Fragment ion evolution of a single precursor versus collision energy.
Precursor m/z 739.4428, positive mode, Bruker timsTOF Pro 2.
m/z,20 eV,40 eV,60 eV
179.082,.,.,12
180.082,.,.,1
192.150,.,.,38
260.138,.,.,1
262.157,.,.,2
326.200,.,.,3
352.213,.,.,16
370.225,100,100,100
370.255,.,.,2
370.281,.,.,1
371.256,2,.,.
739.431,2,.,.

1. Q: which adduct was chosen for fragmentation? [2M+H]+
2. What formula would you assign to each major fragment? 370.225 C20H28N5O2+, 352.213 C20H26N5O+, 192.150 C11H18N3+, 179.082 C9H11N2O2+
3. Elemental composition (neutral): C20H27N5O2
4. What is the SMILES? Cc1cc(N)ncc1C1CCN(C(=O)c2n[nH]c3c2CC(C)OC3C)CC1
